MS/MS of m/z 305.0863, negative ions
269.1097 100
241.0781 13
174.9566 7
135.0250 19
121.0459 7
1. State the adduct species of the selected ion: [M+Cl]-
2. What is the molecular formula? C16H15FN2O
3. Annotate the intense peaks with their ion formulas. 269.1097 C16H14FN2O-; 241.0781 C14H10FN2O-; 135.0250 C8H4FO-; 121.0459 C8H6F-
4. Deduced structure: O=C(Nc1ccncc1)C1(c2ccc(F)cc2)CCC1
5. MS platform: Orbitrap ID-X, MSn scans merged into one pseudo-MS2
6. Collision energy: NCE 15/20/40/60 merged
